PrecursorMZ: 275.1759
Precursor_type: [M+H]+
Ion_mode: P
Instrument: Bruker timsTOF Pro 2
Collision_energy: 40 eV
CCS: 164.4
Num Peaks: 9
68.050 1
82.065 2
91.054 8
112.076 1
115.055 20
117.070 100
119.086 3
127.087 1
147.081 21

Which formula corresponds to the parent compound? C16H22N2O2
Candidate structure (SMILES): NC(=O)CC1CCN(Cc2cccc3c2CCOC3)C1
